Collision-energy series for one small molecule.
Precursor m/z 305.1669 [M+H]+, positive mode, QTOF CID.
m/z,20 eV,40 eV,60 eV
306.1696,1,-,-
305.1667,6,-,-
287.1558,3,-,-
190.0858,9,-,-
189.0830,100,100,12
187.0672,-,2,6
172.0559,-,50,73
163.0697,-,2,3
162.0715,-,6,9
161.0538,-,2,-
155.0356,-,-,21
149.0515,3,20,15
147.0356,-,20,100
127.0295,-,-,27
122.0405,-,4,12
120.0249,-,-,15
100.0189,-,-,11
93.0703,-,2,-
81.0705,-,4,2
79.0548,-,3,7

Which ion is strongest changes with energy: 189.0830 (C11H10FN2+) at the low end, 147.0356 (C8H4FN2+) at the high end.
fragments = 189.0830 C11H10FN2+, 172.0559 C11H7FN+, 149.0515 C8H6FN2+, 147.0356 C8H4FN2+, 127.0295 C8H3N2+, 122.0405 C7H5FN+, 120.0249 C7H3FN+
formula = C17H21FN2O2
smiles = c1(N2CCCC2C2COCCC2(C)O)cccc(F)c1C#N
